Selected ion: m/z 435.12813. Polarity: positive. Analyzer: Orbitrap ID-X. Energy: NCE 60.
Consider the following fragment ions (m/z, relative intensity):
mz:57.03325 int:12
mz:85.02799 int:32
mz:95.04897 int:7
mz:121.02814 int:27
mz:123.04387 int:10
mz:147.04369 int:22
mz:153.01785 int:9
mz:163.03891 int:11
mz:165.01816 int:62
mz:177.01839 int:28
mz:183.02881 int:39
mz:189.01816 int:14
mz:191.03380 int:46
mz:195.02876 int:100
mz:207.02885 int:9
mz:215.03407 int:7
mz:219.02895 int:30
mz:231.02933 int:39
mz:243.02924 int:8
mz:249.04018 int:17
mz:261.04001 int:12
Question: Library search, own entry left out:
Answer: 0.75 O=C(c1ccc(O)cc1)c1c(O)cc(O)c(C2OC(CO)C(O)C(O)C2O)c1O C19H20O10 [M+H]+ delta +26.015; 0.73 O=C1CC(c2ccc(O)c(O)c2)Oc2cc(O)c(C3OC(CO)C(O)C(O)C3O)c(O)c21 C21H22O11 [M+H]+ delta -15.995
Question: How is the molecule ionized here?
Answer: [M+H]+
Question: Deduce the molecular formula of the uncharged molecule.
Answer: C21H22O10
Question: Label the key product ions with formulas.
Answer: 195.02876 C9H7O5+, 191.03380 C10H7O4+, 165.01816 C8H5O4+
Question: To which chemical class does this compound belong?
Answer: Flavonoids / Flavonoid glycosides
Question: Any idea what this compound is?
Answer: Naringenin-6-C-glucoside
Question: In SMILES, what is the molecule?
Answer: O=C1CC(c2ccc(O)cc2)Oc2cc(O)c(C3OC(CO)C(O)C(O)C3O)c(O)c21
